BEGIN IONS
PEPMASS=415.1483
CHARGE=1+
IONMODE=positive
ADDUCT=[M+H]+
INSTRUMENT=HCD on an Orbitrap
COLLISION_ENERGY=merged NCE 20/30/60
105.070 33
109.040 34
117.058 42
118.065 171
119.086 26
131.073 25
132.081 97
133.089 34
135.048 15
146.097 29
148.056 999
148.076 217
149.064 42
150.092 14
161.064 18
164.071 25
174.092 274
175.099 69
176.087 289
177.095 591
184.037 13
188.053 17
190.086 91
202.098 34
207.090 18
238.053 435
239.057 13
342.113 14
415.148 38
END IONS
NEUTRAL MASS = 414.1413
PRECURSOR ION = C22H24FN2O3S+
FORMULA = C22H23FN2O3S
SMILES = CC(=O)N1c2ccc(S(=O)(=O)N3CC4(CCC4)c4c(F)cccc43)cc2CC1C
